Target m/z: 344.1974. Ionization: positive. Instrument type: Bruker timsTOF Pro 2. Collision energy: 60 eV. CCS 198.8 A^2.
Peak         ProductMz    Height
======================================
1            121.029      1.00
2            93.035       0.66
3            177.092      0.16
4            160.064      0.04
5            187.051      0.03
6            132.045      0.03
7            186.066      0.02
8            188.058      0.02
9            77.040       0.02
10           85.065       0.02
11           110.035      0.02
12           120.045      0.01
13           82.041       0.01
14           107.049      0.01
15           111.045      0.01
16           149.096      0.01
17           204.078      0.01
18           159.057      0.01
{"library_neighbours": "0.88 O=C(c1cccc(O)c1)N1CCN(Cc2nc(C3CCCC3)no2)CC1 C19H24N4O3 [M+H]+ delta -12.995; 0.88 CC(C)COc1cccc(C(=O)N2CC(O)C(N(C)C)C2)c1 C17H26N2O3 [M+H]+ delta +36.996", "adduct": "[M+H]+", "formula": "C19H25N3O3", "precursor_ion": "C19H26N3O3+", "fragments": "177.092 C11H13O2+; 121.029 C7H5O2+; 93.035 C6H5O+", "rdbe": "9", "smiles": "CC(C)COc1cccc(C(=O)Nc2cnn(CC3CCCO3)c2)c1", "name": "3-(2-methylpropoxy)-N-{1-[(oxolan-2-yl)methyl]-1H-pyrazol-4-yl}benzamide"}
